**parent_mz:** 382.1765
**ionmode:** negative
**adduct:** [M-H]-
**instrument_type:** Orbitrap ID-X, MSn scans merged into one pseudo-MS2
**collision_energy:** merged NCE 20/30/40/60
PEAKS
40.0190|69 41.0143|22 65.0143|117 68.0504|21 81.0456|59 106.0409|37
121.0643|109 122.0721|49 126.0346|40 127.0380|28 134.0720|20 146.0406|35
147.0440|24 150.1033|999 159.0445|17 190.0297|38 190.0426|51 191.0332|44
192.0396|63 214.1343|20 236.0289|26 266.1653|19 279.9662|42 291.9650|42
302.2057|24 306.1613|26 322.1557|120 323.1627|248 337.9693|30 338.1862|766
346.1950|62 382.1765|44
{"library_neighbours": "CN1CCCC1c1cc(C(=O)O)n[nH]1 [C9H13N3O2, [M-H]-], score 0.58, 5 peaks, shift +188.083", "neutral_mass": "383.1845", "candidate_formulas": "C13H29N5O6S (-0.2 ppm), C21H25N3O4 (-1.9 ppm), C14H30FN5O2S2 (+3.3 ppm), C11H26ClF4N7O (+3.7 ppm); 34 CHNOPSFCl formulas within 5 ppm", "formula": "C21H25N3O4", "precursor_ion": "C21H24N3O4-", "fragments": "338.1862 C20H24N3O2-; 322.1557 C19H20N3O2-; 150.1033 C8H12N3-; 122.0721 C6H8N3-; 121.0643 C6H7N3-; 106.0409 C5H4N3-; 40.0190 C2H2N-", "smiles": "CCCc1nc(C)cc(N2CC3c4cccc(OC)c4OCC3(C(=O)O)C2)n1"}
